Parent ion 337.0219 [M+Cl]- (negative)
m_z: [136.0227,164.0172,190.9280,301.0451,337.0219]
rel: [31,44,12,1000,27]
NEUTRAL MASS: 302.0525
FORMULA: C15H11FN2O2S
PRECURSOR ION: C15H11ClFN2O2S-
FRAGMENTS: 301.0451 C15H10FN2O2S-; 164.0172 C8H6NOS-; 136.0227 C7H6NS-
SMILES: O=C(Cn1c(=O)sc2ccccc21)Nc1cccc(F)c1
INSTRUMENT: Orbitrap ID-X
COLLISION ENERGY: NCE 15%
